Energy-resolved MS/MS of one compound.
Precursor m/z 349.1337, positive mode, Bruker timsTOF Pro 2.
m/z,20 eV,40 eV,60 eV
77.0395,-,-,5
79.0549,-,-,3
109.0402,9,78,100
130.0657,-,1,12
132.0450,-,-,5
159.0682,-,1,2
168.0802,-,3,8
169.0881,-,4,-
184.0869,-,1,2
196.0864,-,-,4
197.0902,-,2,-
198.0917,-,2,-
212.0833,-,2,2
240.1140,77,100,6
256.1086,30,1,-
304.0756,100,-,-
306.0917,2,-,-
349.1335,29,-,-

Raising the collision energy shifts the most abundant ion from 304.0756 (C14H14N3O3S+) to 109.0402 (C5H5N2O+).
{"adduct": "[M+H]+", "formula": "C16H20N4O3S", "smiles": "CN(C)S(=O)(=O)c1ccc2c(c1)CCCN2C(=O)c1ccnn1C"}
